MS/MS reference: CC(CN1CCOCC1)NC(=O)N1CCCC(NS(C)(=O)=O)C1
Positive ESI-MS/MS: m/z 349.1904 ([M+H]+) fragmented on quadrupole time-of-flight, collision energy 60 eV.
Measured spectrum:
strong [above 30% of base peak]: 127.0872, 128.1076, 84.0810, 126.1032, 113.0714
medium [5-30%]: 262.1218, 115.0868, 109.0766, 154.0976, 171.1133, 106.0653, 167.1177
CCS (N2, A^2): 174.9
